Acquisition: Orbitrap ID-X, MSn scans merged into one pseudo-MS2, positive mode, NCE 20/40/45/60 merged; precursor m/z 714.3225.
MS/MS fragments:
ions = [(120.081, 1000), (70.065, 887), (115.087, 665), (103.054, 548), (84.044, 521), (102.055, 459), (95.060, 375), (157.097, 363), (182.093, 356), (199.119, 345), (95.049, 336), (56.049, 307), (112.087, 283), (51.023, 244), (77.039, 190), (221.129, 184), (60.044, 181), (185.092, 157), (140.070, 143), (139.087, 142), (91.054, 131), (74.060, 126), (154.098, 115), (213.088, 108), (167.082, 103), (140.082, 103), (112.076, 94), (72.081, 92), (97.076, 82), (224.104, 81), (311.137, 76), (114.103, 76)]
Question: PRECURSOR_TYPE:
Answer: [M+H]+
Question: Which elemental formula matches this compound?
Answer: C32H43N9O10
Question: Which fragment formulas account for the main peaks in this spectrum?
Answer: 120.081 C8H10N+; 115.087 C5H11N2O+; 103.054 C8H7+; 84.044 C4H6NO+; 70.065 C4H8N+
Question: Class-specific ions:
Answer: 120.081 = phenylalanine immonium
Question: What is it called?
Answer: RETF
Question: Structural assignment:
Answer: CC(=O)NC(CCCN=C(N)N)C(=O)NC(CCC(=O)O)C(=O)NC(C(=O)NC(Cc1ccccc1)C(=O)Nc1ccc([N+](=O)[O-])cc1)C(C)O
